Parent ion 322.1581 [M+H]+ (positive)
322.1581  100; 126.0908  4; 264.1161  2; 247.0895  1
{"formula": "C16H23N3O2S", "groups": "thiophene, pyrimidine", "smiles": "CCCCCc1nc2sc3c(c2c(=O)n1N)CC(C)(C)OC3", "name": "3-amino-6,6-dimethyl-2-pentyl-3,5,6,8-tetrahydro-4H-pyrano[4',3':4,5]thieno[2,3-d]pyrimidin-4-one", "instrument": "Orbitrap ID-X", "collision_energy": "NCE 20%"}
